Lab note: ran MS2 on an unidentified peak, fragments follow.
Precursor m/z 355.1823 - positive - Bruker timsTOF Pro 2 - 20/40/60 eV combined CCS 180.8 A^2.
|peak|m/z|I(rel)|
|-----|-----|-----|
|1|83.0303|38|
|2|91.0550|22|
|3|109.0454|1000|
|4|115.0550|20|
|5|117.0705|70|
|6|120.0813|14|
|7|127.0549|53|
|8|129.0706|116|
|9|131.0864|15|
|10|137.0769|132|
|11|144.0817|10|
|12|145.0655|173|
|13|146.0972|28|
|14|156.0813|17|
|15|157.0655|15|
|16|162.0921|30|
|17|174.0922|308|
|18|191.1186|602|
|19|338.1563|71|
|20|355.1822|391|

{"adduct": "[M+H]+", "neutral_losses": "H3N (ammonia) to 338.1563", "formula": "C21H23FN2O2", "groups": "amide, benzene ring, pyrrolidine, aryl fluoride", "smiles": "CC(Cc1cccc(F)c1)C(=O)N1CC(C(N)=O)C(c2ccccc2)C1"}
